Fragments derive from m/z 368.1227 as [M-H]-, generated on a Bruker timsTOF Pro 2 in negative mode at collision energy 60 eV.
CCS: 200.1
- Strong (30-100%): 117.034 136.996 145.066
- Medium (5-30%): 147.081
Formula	C17H18F3N3O3
Precursor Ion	C17H17F3N3O3-
Fragments	145.066 C10H9O-; 136.996 C3F3N2O-; 117.034 C8H5O-
Smiles	CC1(CNC(=O)c2cccc(-c3noc(C(F)(F)F)n3)c2)CCOCC1
